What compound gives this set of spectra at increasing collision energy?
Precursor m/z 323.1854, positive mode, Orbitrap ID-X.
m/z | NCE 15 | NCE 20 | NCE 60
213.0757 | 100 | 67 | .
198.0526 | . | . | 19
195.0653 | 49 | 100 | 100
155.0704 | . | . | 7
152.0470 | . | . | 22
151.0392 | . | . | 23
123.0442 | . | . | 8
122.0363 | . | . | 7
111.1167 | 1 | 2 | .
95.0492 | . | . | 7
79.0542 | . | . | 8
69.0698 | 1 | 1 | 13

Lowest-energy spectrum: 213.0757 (C10H13O5+) on top. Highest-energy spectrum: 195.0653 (C10H11O4+) on top.
Adduct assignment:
[M+H]+
Write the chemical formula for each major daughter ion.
213.0757 C10H13O5+; 198.0526 C9H10O5+; 195.0653 C10H11O4+; 152.0470 C8H8O3+; 151.0392 C8H7O3+; 69.0698 C5H9+
What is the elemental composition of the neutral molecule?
C18H26O5
Deduced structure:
COc1cc(OC)c(C(=O)OC2CC(C)CC(C)C2)cc1OC
